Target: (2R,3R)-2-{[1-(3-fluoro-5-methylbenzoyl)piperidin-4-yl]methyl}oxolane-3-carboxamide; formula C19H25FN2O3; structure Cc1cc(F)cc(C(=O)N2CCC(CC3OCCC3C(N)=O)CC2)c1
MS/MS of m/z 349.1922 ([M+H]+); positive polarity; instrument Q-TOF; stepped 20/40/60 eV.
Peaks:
83.030:4 109.045:37[C7H6F+] 137.040:84[C8H6FO+] 195.150:8 264.140:2[C15H19FNO2+] 332.166:20[C19H23FNO3+] 349.193:100[C19H26FN2O3+]
CCS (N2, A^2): 182.2
